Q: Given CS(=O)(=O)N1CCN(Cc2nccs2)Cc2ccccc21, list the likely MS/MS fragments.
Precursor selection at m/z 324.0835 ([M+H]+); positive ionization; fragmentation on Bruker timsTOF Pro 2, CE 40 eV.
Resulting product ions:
>30%: 132.0815 [C9H10N+] / 160.1003 [C10H12N2+] / 239.0853 [C11H15N2O2S+]
5-30%: 118.0658 [C8H8N+]
<5%: 117.0580 [C8H7N+] / 147.0926 [C9H11N2+] / 159.0924 [C10H11N2+]
Collision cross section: 166.2
